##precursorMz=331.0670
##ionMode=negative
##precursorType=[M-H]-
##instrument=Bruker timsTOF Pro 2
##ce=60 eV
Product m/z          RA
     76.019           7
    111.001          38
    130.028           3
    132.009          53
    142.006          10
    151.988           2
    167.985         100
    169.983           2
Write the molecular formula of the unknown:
C14H15ClF2N2O3
Enter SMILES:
O=C1CCCC(C(=O)Nc2ccc(Cl)cc2OCC(F)F)N1
Identified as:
(2R)-N-[4-chloro-2-(2,2-difluoroethoxy)phenyl]-6-oxopiperidine-2-carboxamide
